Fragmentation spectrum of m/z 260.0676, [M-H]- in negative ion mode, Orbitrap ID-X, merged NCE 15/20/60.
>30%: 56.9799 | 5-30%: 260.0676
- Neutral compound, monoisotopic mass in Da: 261.0747
- MolecularFormula: C10H13F2N3OS
- Compound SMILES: C(NC(=O)c1cnns1)C1CCCC(F)(F)C1
